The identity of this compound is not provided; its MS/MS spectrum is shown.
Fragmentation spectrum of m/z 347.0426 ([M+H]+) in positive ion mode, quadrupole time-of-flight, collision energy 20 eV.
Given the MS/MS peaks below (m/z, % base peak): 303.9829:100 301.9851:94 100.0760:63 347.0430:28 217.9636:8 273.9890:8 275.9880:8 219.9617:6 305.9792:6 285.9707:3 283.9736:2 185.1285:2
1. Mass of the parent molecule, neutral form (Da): 346.0351
2. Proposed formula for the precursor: C13H20BrN2O2S+
3. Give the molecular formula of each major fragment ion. 301.9851 C11H13BrNO2S+, 217.9636 C7H9BrNS+, 100.0760 C5H10NO+
4. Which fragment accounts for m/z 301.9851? C11H13BrNO2S+
5. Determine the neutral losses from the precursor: C2H7N (dimethylamine or ethylamine) to 301.9851
6. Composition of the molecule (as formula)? C13H19BrN2O2S
7. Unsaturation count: 5
8. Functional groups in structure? amide, tertiary amine, thiophene, aryl bromide
9. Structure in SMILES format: CN(C)C(C(=O)N1CCCOCC1)c1cc(Br)cs1
